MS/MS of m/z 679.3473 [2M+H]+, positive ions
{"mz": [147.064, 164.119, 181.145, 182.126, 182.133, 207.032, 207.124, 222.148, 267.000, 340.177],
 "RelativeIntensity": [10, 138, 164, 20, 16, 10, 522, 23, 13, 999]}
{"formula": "C18H21N5O2", "fragments": "340.177 C18H22N5O2+; 207.124 C10H15N4O+; 181.145 C9H17N4+; 164.119 C9H14N3+", "rdbe": "11", "groups": "amide; benzene ring", "smiles": "CC(C)c1nnc2n1CC(NC(=O)Cc1noc3ccccc13)CC2", "name": "2-(1,2-benzoxazol-3-yl)-N-[3-(propan-2-yl)-5H,6H,7H,8H-[1,2,4]triazolo[4,3-a]pyridin-6-yl]acetamide", "instrument": "Bruker timsTOF Pro 2", "collision_energy": "60 eV", "ccs": "241.3"}
